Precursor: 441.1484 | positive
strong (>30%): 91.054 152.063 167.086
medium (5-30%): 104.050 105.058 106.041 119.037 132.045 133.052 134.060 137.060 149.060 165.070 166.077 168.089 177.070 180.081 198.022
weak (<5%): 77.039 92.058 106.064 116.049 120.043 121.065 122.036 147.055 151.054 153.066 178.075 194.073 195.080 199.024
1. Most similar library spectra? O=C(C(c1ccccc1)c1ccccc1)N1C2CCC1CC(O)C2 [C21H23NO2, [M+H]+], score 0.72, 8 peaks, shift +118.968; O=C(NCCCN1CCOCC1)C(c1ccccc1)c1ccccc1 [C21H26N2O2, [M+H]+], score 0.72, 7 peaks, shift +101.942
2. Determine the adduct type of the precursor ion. [M+H]+
3. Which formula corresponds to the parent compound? C23H24N2O5S
4. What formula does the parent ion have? C23H25N2O5S+
5. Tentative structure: COc1cc(CNC(=O)c2ccccc2NS(C)(=O)=O)ccc1OCc1ccccc1
6. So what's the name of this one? N-{[4-(benzyloxy)-3-methoxyphenyl]methyl}-2-methanesulfonamidobenzamide
7. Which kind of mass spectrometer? Bruker timsTOF Pro 2
8. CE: 60 eV
9. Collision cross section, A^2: 198.3
